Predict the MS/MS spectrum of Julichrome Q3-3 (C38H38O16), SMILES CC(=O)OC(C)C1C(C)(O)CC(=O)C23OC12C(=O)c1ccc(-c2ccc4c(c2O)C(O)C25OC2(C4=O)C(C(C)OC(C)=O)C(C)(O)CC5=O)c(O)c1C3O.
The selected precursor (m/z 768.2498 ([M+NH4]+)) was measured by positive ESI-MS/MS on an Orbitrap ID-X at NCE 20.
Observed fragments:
mz,intensity
551.1344,100
595.1610,81
611.1573,32
655.1820,64
715.2037,39
